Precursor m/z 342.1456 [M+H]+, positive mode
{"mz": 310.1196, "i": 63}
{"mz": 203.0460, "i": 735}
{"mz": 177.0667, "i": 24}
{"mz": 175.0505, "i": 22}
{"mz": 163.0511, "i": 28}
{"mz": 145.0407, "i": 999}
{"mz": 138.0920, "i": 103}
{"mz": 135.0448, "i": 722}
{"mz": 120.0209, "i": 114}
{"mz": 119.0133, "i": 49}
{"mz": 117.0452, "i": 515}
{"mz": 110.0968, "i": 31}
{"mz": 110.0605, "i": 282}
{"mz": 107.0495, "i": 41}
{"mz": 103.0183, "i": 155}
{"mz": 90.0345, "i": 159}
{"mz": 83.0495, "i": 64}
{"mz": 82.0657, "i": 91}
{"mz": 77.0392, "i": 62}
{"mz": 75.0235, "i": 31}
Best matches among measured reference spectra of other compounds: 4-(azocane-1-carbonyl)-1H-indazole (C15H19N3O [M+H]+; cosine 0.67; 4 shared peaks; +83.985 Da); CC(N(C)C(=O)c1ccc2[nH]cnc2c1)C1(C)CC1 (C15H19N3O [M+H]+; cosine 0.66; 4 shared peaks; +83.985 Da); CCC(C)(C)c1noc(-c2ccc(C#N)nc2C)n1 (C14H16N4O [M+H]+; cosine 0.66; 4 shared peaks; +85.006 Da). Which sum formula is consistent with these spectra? C18H19N3O4. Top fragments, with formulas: 203.0460 C10H7N2O3+; 145.0407 C8H5N2O+; 135.0448 C8H7O2+. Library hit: methyl 3-{5-[(3,5-diethyl-1,2-oxazol-4-yl)methyl]-1,2,4-oxadiazol-3-yl}benzoate. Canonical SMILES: CCc1noc(CC)c1Cc1nc(-c2cccc(C(=O)OC)c2)no1. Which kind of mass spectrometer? Bruker timsTOF Pro 2. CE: 40 eV. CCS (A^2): 186.2.
